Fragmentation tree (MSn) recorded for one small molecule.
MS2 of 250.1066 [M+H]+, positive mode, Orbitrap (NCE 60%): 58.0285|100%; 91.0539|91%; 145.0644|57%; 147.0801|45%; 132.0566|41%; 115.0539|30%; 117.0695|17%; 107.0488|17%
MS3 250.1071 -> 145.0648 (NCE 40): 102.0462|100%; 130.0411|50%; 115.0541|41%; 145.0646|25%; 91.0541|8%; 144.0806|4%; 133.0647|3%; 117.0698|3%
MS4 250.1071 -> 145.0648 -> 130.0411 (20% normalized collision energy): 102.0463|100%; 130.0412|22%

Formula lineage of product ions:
C13H16NO4+ -(C3H7NO3)-> C10H9O+ -(CH3)-> C9H6O+
{"formula": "C13H15NO4", "smiles": "COc1ccc(C2C(C(=O)O)CC(=O)N2C)cc1"}
